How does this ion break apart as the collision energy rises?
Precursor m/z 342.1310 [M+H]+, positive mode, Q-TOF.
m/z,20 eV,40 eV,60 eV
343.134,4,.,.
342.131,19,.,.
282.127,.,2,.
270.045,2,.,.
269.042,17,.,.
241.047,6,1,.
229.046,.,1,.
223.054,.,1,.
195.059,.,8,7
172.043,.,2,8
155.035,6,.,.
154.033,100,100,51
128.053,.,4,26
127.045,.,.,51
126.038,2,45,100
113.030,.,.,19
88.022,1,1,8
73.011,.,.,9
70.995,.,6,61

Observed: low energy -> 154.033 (C7H8NOS+) base peak; high energy -> 126.038 (C6H8NS+) base peak.
Identify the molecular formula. C15H23N3O2S2. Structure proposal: CCc1nc(C)c(C(=O)N2CSCC2C(=O)NC(C)CC)s1.
